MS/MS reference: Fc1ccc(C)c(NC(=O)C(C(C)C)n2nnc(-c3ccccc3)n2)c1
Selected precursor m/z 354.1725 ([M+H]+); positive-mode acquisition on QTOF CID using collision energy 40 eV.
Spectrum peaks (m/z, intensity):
<mass_to_charge>83.049 91.054 104.050 109.045 119.061 124.056 126.071 147.067 152.051 166.103 180.120 208.113</mass_to_charge>
<rel_int>0.104 0.044 0.229 0.399 0.123 0.673 0.095 0.284 1.000 0.103 0.039 0.038</rel_int>
<ion>"C5H7O+" "C7H7+" "C7H6N+" "C7H6F+" "" "C7H7FN+" "C7H9FN+" "C7H7N4+" "C8H7FNO+" "C10H13FN+" "C11H15FN+" "C12H15FNO+"</ion>
Ion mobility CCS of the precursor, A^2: 190.4
